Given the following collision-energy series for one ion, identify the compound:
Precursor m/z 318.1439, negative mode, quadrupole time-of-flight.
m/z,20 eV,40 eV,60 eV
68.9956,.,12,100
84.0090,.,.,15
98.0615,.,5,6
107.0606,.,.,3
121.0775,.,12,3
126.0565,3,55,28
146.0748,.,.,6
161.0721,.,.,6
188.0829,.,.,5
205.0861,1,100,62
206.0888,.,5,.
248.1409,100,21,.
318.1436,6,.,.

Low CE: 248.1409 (C13H18N3O2-) most intense. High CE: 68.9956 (CF3-) most intense.
Adduct	[M-H]-
Fragments	248.1409 C13H18N3O2-; 126.0565 C6H8NO2-; 121.0775 C7H9N2-; 68.9956 CF3-
Formula	C14H20F3N3O2
Smiles	CC(C)C(NC(=O)c1cc(C2CC2)n(C)n1)C(O)C(F)(F)F
